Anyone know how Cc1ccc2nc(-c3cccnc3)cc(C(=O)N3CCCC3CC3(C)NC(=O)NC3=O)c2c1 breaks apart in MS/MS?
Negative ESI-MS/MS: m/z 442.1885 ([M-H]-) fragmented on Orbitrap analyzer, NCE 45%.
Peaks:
41.9981, 78; 111.0196, 43; 112.0273, 70; 113.0352, 20; 219.0921, 100; 442.1898, 11
